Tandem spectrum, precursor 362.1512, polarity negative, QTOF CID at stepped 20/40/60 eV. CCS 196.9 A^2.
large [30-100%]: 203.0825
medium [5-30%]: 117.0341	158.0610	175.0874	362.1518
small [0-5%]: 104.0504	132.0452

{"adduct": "[M-H]-", "neutral_mass": "363.1583", "fragments": "203.0825 C11H11N2O2-; 175.0874 C10H11N2O-; 158.0610 C10H8NO-; 132.0452 C8H6NO-; 117.0341 C8H5O-", "formula": "C21H21N3O3", "smiles": "CCNC(=O)c1cccc(CNC(=O)c2oc(-c3ccccc3)nc2C)c1"}
